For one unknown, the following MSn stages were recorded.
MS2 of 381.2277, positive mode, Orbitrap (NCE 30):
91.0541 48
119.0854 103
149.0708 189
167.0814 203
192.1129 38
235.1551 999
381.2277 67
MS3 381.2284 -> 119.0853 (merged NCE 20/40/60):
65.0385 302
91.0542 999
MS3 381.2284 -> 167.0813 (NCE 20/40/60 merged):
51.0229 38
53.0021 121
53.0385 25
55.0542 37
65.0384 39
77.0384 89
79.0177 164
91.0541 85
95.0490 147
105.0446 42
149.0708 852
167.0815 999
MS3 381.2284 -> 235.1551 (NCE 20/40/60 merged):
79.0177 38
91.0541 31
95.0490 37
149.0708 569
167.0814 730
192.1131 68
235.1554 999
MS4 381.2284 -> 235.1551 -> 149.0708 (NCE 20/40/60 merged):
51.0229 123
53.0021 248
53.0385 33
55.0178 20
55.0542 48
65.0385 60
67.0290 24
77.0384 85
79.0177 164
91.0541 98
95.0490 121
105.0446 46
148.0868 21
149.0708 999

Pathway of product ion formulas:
C22H29N4O2+ -(C13H18N4O2)-> C9H11+
C22H29N4O2+ -(C10H10O)-> C12H19N4O+ -(C4H10N2)-> C8H9N2O+
- Give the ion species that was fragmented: [M+H]+
- What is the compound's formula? C22H28N4O2
- Write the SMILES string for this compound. CCC(C(=O)N1CCN(C(=O)c2cc3n(n2)CCCC3)CC1)c1ccccc1
